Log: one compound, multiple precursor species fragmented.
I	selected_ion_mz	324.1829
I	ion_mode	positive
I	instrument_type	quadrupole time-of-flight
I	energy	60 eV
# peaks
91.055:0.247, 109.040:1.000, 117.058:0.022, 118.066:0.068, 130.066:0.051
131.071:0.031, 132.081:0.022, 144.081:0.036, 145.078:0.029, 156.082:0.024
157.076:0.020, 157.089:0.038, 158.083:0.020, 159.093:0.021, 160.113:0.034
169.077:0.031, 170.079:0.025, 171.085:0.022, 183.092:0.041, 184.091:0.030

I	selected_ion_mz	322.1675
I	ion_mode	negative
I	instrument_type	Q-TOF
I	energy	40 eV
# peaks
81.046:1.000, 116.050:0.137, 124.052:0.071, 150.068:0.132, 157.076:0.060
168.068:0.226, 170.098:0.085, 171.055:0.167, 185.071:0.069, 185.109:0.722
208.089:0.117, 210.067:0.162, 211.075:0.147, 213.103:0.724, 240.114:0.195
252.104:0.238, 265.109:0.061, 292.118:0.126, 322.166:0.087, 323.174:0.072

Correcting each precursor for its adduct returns 323.1756 from 324.1829 as [M+H]+; 323.1748 from 322.1675 as [M-H]-.
formula	C18H21N5O
fragments	from the [M+H]+ precursor, 183.092 C12H11N2+; 169.077 C11H9N2+; 109.040 C5H5N2O+; 91.055 C7H7+
smiles	CCCc1c(NC(=O)c2ccnn2C)cnn1-c1cccc(C)c1
